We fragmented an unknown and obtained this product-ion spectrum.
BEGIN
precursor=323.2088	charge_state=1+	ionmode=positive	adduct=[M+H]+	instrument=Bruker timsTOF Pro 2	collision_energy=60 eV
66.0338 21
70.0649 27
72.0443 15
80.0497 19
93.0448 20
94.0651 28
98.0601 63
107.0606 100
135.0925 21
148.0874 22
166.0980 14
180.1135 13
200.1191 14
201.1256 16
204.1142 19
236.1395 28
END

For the [M+H]+ case the neutral comes to 323.2088 - 1.0073 = 322.2015 Da.
Only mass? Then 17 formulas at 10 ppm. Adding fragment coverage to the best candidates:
C16H26N4O3 +3.2 ppm, 97%
C14H23FN8 -4.5 ppm, 90%
C10H27N8O2P +6.4 ppm, 63%
C9H23FN10O2 +8.0 ppm, 56%
C21H26N2O -9.3 ppm, 71%
With C16H26N4O3, the peak at m/z 236.1395 becomes C12H18N3O2+; with C14H23FN8 it stays unassigned.
The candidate C16H26N4O3 wins on explained fragment intensity; error +3.2 ppm, RDBE 6.
Main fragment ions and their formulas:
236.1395 C12H18N3O2+, loss of C4H9NO
204.1142 C11H14N3O+, loss of C5H13NO2
148.0874 C8H10N3+, loss of C8H17NO3
107.0606 C6H7N2+, loss of C10H20N2O3
98.0601 C5H8NO+, loss of C11H19N3O2
94.0651 C6H8N+, loss of C10H19N3O3
93.0448 C5H5N2+, loss of C11H22N2O3
70.0649 C4H8N+, loss of C12H19N3O3
66.0338 C4H4N+, loss of C12H23N3O3
These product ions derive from COCc1nc(C)cc(N2CCCC(O)(CC(=O)N(C)C)C2)n1, molecular formula C16H26N4O3.
